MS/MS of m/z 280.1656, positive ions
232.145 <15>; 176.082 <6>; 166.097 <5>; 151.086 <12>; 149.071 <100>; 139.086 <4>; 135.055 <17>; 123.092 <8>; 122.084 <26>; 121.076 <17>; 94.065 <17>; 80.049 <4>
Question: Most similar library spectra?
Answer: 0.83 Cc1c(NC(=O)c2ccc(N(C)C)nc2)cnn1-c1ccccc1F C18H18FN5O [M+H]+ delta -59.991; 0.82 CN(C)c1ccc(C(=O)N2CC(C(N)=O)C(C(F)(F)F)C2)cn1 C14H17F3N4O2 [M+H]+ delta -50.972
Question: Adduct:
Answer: [M+H]+
Question: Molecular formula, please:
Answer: C14H21N3O3
Question: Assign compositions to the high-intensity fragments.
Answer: 232.145 C13H18N3O+, 151.086 C8H11N2O+, 149.071 C8H9N2O+, 135.055 C7H7N2O+, 123.092 C7H11N2+, 122.084 C7H10N2+, 121.076 C7H9N2+, 94.065 C6H8N+
Question: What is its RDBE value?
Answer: 6
Question: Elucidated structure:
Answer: CN(C)c1ccc(C(=O)NCC2(O)CCOCC2)cn1
Question: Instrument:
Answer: Orbitrap ID-X
Question: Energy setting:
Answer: 60% (normalized)
